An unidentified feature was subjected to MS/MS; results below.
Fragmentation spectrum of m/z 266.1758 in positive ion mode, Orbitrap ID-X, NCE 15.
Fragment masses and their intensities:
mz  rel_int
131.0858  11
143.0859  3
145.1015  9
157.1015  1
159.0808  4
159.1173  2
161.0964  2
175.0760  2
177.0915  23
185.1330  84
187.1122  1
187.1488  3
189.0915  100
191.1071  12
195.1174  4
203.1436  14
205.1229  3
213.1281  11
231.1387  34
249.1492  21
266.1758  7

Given [M+NH4]+, one obtains M = 266.1758 - 18.0338 = 248.1420 Da.
Within 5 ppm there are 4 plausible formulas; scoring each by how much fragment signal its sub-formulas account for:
C8H20N6OS +0.2 ppm, 10%
C12H21FO4 -1.7 ppm, 0%
C15H20O3 +2.9 ppm, 29%
C13H22F2S +3.8 ppm, 6%
m/z 203.1436 unexplained by C8H20N6OS; explained by C15H20O3 as C14H19O+.
Chosen: C15H20O3. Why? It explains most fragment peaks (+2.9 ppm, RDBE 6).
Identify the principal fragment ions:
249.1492 C15H21O3+, loss of ammonia from the adduct (H3N)
231.1387 C15H19O2+, loss of H5NO
213.1281 C15H17O+, loss of H7NO2
203.1436 C14H19O+, loss of CH5NO2
191.1071 C12H15O2+, loss of C3H9NO
189.0915 C12H13O2+, loss of C3H11NO
185.1330 C14H17+, loss of CH7NO3
177.0915 C11H13O2+, loss of C4H11NO
131.0858 C10H11+, loss of C5H13NO3
Portions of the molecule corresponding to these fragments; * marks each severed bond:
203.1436 *C(=C)C1CCC(C)C2CCC3(C)OC3C12*
191.1071 *CCC1C(C)CCC2C(=C)C(=O)OC21*
189.0915 *CCC1C(C)CCC2C(=C)C(=O)OC21*
177.0915 *CC1C(C)CCC2C(=C)C(=O)OC21*
Identified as Arteannuin B (C15H20O3); SMILES: C1(=O)OC23C(CCC(C)C2CCC2(C)OC23)C1=C
What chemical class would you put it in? Lipids and lipid-like molecules > Prenol lipids > Terpene lactones
Genus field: Artemisia
